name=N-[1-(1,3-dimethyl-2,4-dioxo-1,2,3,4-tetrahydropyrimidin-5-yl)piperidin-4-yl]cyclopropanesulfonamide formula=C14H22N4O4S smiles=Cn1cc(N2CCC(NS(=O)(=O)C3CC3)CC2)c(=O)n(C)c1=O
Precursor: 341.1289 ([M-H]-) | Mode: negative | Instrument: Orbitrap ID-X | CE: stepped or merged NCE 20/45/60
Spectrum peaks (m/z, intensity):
Mass	Int.
56.0501	2
63.9620	7
64.9699	3
68.0501	5
79.9807	5
82.0294	4
94.0295	14
97.0403	3
105.0012	6
120.0121	18
125.0718	12
139.0510	3
146.0277	10
172.0434	3
180.1138	18
182.0935	3
237.1358	6
341.1288	100
